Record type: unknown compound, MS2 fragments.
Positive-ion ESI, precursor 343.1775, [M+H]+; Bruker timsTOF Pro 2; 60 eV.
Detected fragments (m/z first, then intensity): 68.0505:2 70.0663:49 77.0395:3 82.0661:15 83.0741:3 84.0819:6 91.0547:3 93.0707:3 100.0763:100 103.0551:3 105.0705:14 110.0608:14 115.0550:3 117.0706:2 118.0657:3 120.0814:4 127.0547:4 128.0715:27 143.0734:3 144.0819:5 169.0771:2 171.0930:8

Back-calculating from [M+H]+, 343.1775 - 1.0073 yields a neutral mass of 342.1702 Da.
Note: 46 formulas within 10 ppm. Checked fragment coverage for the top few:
C15H23FN4O4 -0.3 ppm, 77%
C18H22N4O3 +3.0 ppm, 82%
C12H23N8O2P +6.0 ppm, 81%
C11H19FN10O2 +7.5 ppm, 81%
Candidate C18H22N4O3 preferred (+3.0 ppm, RDBE 10); candidates such as C12H23N8O2P achieve the same coverage only with more heteroatom kinds.
The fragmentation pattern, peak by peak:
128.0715 C6H10NO2+, loss of C12H13N3O
110.0608 C6H8NO+, loss of C12H15N3O2
100.0763 C5H10NO+, loss of C13H13N3O2
82.0661 C5H8N+, loss of C13H15N3O3
70.0663 C4H8N+, loss of C14H15N3O3; pyrrolinium (proline/pyrrolidine immonium)
Annotation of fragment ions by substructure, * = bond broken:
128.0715 *CN1CCCC1C(=O)O
100.0763 *C(=O)C1CCCN1*
82.0661 *CN1CCCC1*
70.0663 *C1CCCN1*
Match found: C18H22N4O3 / O=C(CN1CCCC1C(=O)O)NCc1ccccc1Cn1cccn1
